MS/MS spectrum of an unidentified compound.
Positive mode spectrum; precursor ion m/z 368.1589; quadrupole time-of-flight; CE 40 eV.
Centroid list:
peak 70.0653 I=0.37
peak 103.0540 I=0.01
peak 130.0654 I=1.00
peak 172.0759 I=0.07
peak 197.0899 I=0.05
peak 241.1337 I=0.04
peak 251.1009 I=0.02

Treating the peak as [M+H]+ leaves a neutral of 368.1589 - 1.0073 = 367.1516 Da.
Elemental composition C18H20F3N3O2 (+2.3 ppm, RDBE 9), picked from 77 formulas within 10 ppm.
Fragments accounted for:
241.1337 C15H17N2O+, loss of C3H4F3NO
197.0899 C7H12F3N2O+, loss of C11H9NO
172.0759 C11H10NO+, loss of C7H11F3N2O
130.0654 C9H8N+, loss of C9H13F3N2O2
70.0653 C4H8N+, loss of C14H13F3N2O2; pyrrolinium (proline/pyrrolidine immonium)
Structural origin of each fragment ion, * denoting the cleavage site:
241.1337 *C1CCCN1C(=O)CCn1ccc2ccccc21
197.0899 *N1CCCC1C(=O)NCC(F)(F)F
172.0759 *C(=O)CCn1ccc2ccccc21
130.0654 *Cn1ccc2ccccc21
Assigned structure FC(F)(F)CNC(=O)C1CCCN1C(=O)CCn1ccc2ccccc21; molecular formula C18H20F3N3O2.
